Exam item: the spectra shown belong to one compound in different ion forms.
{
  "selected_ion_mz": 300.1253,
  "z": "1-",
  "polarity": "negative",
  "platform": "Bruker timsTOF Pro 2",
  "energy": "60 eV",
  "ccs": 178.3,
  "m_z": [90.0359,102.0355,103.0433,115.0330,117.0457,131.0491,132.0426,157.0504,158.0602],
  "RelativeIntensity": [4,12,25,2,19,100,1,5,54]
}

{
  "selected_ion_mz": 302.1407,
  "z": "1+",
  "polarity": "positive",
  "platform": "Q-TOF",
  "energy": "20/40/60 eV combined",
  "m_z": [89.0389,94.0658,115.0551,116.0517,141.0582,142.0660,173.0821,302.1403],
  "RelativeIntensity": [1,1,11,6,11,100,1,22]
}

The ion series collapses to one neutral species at 301.1326 from 300.1253 as [M-H]-; 301.1334 from 302.1407 as [M+H]+.
1. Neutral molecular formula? C18H15N5
2. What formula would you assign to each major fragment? from the [M-H]- precursor, 158.0602 C8H6N4-; 103.0433 C7H5N-; 102.0355 C7H4N-; 90.0359 C6H4N-
3. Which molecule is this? N-[(quinolin-8-yl)methyl]-3-(4H-1,2,4-triazol-3-yl)aniline
4. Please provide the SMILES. c1cc(NCc2cccc3cccnc23)cc(-c2nnc[nH]2)c1
